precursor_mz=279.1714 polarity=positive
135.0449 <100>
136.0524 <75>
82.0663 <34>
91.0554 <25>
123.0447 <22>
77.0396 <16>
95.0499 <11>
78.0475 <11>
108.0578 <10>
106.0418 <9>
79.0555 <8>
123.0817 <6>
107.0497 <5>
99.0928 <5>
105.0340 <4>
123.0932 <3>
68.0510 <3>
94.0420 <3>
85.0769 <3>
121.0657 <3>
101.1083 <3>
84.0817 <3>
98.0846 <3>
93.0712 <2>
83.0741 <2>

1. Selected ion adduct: [M+H]+
2. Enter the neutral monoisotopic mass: 278.1630
3. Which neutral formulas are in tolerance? C12H23FN2O4 (-0.2 ppm), C15H22N2O3 (+3.9 ppm), C12H26N2O3S (-8.2 ppm); 13 CHNOPSFCl formulas within 10 ppm
4. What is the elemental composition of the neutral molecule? C15H22N2O3
5. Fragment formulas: 136.0524 C8H8O2+; 135.0449 C8H7O2+; 123.0447 C7H7O2+; 91.0554 C7H7+; 82.0663 C5H8N+
6. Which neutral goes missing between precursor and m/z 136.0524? C7H15N2O
7. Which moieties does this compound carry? amide; methoxy; secondary amine; benzene ring
8. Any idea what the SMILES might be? COc1cc(C)ccc1OCC(=O)N1CCCNCC1
9. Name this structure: 1-(1,4-diazepan-1-yl)-2-(2-methoxy-4-methylphenoxy)ethan-1-one
10. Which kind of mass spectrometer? Bruker timsTOF Pro 2
11. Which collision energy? 60 eV
12. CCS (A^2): 165.8
